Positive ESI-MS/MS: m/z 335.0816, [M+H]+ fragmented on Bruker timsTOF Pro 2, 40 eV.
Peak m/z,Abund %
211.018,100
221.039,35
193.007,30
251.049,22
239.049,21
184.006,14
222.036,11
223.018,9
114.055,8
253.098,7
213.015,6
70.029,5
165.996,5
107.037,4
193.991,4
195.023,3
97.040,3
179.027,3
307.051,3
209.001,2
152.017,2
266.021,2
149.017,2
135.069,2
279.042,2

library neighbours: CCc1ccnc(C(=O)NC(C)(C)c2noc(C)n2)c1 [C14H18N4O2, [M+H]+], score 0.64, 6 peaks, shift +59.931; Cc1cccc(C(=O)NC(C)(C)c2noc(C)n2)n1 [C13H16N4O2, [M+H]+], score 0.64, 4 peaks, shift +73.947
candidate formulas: C14H14N4O4S (+2.2 ppm), C10H19FO9S (+2.8 ppm), C13H19Cl2F3O2 (+8.7 ppm), C10H16F2O10 (+9.5 ppm); 99 CHNOPSFCl formulas within 10 ppm
formula: C14H14N4O4S
fragments: 251.049 C11H11N2O3S+; 239.049 C10H11N2O3S+; 223.018 C9H7N2O3S+; 221.039 C10H9N2O2S+; 211.018 C8H7N2O3S+; 195.023 C8H7N2O2S+; 193.991 C8H4NO3S+; 193.007 C8H5N2O2S+
smiles: CCOC(=O)c1sc2ncn(Cc3nnc(C)o3)c(=O)c2c1C
name: ethyl 5-methyl-3-[(5-methyl-1,3,4-oxadiazol-2-yl)methyl]-4-oxo-3H,4H-thieno[2,3-d]pyrimidine-6-carboxylate
